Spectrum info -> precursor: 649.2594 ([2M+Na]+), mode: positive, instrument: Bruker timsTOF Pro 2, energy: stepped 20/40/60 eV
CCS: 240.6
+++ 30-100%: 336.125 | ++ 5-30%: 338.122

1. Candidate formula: C15H23NO4S
2. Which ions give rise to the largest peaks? 336.125 C15H23NNaO4S+
3. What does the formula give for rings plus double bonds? 5
